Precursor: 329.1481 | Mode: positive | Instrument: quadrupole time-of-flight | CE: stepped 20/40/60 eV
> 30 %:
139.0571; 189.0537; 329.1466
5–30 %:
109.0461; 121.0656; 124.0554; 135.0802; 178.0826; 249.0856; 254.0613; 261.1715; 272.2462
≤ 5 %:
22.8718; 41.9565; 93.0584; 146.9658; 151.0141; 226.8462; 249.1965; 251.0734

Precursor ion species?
[M+H-H2O]+
Suggest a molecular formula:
C16H21F3N2O3
Elucidated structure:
COc1ccc(C(NC(=O)NCCC2(O)CCC2)C(F)(F)F)cc1
